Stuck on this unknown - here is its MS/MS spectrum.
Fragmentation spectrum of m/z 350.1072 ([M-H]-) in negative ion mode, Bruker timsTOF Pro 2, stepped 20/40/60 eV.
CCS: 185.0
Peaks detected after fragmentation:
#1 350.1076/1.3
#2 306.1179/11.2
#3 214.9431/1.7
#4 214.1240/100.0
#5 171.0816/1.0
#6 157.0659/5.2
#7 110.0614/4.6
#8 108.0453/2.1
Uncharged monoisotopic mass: 351.1140. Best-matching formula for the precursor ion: C17H20NO5S-. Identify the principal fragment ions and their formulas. 306.1179 C16H20NO3S-, 214.1240 C14H16NO-, 157.0659 C11H9O-, 110.0614 C6H8NO-. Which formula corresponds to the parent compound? C17H21NO5S. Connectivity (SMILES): C1CN(C(=O)CC2CC(c3ccccc3)C2)C(C(=O)O)CS1(=O)=O. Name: 1,1-dioxo-4-[2-(3-phenylcyclobutyl)acetyl]-1lambda6-thiomorpholine-3-carboxylic acid.
